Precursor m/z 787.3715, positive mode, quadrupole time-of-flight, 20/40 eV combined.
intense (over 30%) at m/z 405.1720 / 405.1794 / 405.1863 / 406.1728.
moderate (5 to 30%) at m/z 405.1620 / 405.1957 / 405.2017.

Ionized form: [2M+Na]+. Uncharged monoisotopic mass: 382.1893. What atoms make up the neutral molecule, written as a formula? C22H26N2O4. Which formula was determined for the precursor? C44H52N4NaO8+. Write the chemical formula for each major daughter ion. 405.1794 C22H26N2NaO4+.
